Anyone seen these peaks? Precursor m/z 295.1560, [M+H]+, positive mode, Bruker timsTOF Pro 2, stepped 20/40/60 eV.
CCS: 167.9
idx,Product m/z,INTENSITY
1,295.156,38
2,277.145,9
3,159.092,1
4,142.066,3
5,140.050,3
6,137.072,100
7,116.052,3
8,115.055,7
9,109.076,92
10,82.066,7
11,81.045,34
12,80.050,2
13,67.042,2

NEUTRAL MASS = 294.1481
CANDIDATE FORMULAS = C17H18N4O (+2.3 ppm), C16H23ClN2O (-4.0 ppm), C9H22N6O3S (+4.5 ppm), C12H18F4N4 (+6.7 ppm); 21 CHNOPSFCl formulas within 10 ppm
FORMULA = C17H18N4O
SMILES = CC(Cc1cnc[nH]1)C(=O)NC1(c2cccc(C#N)c2)CC1
